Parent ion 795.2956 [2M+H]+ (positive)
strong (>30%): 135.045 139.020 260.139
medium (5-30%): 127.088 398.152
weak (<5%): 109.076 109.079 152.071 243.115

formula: C21H20FN3O4
smiles: c1(-c2ccccc2OC)nc(C2CCN(C(=O)c3ccc(O)cc3F)CC2)no1
instrument: Bruker timsTOF Pro 2
collision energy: 60 eV
ccs: 280.8
